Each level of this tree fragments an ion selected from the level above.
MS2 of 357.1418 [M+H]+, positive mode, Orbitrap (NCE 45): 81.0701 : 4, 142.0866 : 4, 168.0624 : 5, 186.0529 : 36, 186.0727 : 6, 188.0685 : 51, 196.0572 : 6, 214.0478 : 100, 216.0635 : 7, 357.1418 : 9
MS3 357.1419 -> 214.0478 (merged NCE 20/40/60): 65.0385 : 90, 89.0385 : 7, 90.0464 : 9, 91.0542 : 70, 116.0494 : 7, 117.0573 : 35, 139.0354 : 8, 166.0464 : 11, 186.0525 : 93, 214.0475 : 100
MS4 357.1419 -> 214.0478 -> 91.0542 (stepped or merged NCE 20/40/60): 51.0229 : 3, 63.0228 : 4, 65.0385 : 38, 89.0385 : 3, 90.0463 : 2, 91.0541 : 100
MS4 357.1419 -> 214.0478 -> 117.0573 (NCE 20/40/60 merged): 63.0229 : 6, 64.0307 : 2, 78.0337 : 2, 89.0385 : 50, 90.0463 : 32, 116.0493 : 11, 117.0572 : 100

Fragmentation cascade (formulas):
C17H20F3N2O3+ -(C7H13NO2)-> C10H7F3NO+ -(C3F3NO)-> C7H7+
C17H20F3N2O3+ -(C7H13NO2)-> C10H7F3NO+ -(C2F3O)-> C8H7N+
Formula: C17H19F3N2O3
Smiles: O=C(O)CC1CCCN(C(=O)c2cc(C3CC3)nc(C(F)(F)F)c2)C1
